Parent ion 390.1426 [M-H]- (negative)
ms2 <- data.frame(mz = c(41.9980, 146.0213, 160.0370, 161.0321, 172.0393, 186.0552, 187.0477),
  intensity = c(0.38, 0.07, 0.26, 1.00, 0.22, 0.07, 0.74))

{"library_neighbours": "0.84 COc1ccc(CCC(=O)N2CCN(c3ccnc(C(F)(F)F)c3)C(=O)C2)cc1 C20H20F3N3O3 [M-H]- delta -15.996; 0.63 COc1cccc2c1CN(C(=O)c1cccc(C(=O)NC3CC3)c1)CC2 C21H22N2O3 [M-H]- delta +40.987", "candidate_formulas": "C10H27ClFN9S2 (-1.2 ppm), C20H20F3N3O2 (-2.3 ppm), C15H26N3O7P (-2.5 ppm), C12H28Cl2FN7S (+2.8 ppm), C12H22ClN9O4 (+4.0 ppm); 57 CHNOPSFCl formulas within 5 ppm", "formula": "C20H20F3N3O2", "fragments": "187.0477 C8H6F3N2-, 161.0321 C6H4F3N2-, 41.9980 CNO-", "diagnostic_ions": "41.9980 = cyanate", "smiles": "CCC(C(=O)N1CCN(c2ccnc(C(F)(F)F)c2)C(=O)C1)c1ccccc1", "instrument": "Orbitrap ID-X", "collision_energy": "NCE 60%"}
